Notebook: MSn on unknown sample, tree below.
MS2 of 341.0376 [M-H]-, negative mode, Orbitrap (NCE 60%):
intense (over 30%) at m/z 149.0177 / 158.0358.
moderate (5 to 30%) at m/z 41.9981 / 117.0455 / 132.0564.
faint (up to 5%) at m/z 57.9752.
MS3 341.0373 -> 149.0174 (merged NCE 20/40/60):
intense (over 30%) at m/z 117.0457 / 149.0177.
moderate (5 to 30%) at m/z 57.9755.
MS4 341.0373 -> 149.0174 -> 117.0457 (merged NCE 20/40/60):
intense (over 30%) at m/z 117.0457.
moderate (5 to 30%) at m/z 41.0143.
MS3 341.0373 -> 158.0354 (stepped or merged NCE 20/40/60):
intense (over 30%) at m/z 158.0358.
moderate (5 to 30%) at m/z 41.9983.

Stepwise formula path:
C12H13N4O4S2- -(C5H8N2O4S)-> C7H5N2S- -(S)-> C7H5N2-
Q: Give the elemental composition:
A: C12H14N4O4S2
Q: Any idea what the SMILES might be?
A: c1cccc(NC(S)=NC(=O)OC)c1NC(S)=NC(=O)OC
Q: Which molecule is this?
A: dimethyl 4,4-o-phenylene-bis (3-thiophanate)
